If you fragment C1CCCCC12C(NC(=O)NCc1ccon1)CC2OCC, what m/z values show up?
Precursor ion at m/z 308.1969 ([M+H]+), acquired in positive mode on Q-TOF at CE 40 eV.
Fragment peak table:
77.040 = 70 "C6H5+"; 79.055 = 134 "C6H7+"; 82.029 = 63 "C4H4NO+"; 93.070 = 202 "C7H9+"; 95.086 = 79 "C7H11+"; 99.056 = 999 "C4H7N2O+"; 121.102 = 207 "C9H13+"; 138.129 = 91 "C9H16N+"
Collision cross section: 168.7
